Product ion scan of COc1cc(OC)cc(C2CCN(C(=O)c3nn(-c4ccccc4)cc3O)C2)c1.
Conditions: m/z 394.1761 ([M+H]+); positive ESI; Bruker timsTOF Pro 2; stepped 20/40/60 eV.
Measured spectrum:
DOMINANT [> 30 %]: [187.0514, 394.1774]
INTERMEDIATE [5–30 %]: [77.0392, 104.0501, 179.1077, 191.1077, 208.1343]
MINOR [≤ 5 %]: [132.0451]
